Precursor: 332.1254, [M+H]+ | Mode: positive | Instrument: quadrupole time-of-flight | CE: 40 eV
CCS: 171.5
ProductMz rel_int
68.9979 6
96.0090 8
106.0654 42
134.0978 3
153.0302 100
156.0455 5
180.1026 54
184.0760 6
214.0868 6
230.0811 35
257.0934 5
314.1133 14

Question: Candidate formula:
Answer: C16H17N3O5
Question: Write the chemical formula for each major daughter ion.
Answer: 314.1133 C16H16N3O4+, 257.0934 C14H13N2O3+, 180.1026 C10H14NO2+, 153.0302 C6H5N2O3+, 106.0654 C7H8N+, 96.0090 C4H2NO2+, 68.9979 C3HO2+
Question: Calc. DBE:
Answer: 10
Question: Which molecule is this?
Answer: 2-methyl-3-[4-(3-methyl-2,4-dioxo-1,2,3,4-tetrahydropyrimidine-5-amido)phenyl]propanoic acid
Question: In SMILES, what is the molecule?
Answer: Cn1c(=O)[nH]cc(C(=O)Nc2ccc(CC(C)C(=O)O)cc2)c1=O
